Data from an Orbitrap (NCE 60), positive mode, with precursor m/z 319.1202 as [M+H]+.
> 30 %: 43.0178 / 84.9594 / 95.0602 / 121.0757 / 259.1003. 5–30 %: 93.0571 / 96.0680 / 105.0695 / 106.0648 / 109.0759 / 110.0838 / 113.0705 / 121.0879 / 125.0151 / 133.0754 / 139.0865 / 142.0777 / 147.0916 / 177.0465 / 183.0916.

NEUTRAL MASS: 318.1135
PRECURSOR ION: C17H20ClN2O2+
FRAGMENTS: 121.0757 C7H9N2+, 95.0602 C5H7N2+, 43.0178 C2H3O+
DIAGNOSTIC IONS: 125.0151 = chlorobenzyl
FORMULA: C17H19ClN2O2
RDBE: 9
GROUPS: ketone; alcohol; benzene ring; pyrazole; aryl chloride
SMILES: CC(=O)C1C(c2ccc(Cl)cc2)c2c(n[nH]c2C)CC1(C)O
